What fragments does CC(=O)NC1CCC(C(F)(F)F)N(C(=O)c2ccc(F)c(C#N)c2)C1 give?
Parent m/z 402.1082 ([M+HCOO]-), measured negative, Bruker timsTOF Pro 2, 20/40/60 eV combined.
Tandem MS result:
mz=100.018; i=2; id=C7H2N-
mz=120.025; i=8; id=C7H3FN-
mz=227.063; i=10; id=C13H8FN2O-
mz=237.047; i=5
mz=254.074; i=10; id=C14H9FN3O-
mz=257.054; i=4; id=C14H7F2N2O-
mz=274.080; i=4; id=C14H10F2N3O-
mz=286.100; i=10; id=C15H13FN3O2-
mz=296.085; i=4
mz=316.090; i=7; id=C16H12F2N3O2-
mz=336.096; i=90; id=C16H13F3N3O2-
mz=356.103; i=100; id=C16H14F4N3O2-
